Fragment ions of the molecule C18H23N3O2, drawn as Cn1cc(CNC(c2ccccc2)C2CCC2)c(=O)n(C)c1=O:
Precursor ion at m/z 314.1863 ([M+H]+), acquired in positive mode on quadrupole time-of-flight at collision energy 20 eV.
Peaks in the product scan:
{153.0664, 1000} <C7H9N2O2+>,
{145.1018, 778} <C11H13+>,
{91.0543, 481} <C7H7+>,
{170.0927, 99} <C7H12N3O2+>,
{314.1863, 78} <C18H24N3O2+>,
{67.0544, 61} <C5H7+>,
{96.0444, 38}
Collision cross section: 175.7
